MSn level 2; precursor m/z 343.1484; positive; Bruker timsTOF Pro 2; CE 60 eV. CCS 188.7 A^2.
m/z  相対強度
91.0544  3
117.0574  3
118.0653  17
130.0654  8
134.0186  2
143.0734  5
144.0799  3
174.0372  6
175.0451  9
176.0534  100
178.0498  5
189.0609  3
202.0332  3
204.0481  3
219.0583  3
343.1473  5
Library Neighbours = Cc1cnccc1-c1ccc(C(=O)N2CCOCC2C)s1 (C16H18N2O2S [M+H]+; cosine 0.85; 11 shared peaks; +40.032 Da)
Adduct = [M+H]+
Formula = C19H22N2O2S
Fragments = 176.0534 C10H10NS+; 175.0451 C10H9NS+; 118.0653 C8H8N+
Name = 7-[5-(3-methylpyridin-4-yl)thiophene-2-carbonyl]-2-oxa-7-azaspiro[4.5]decane
Smiles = Cc1cnccc1-c1ccc(C(=O)N2CCCC3(CCOC3)C2)s1
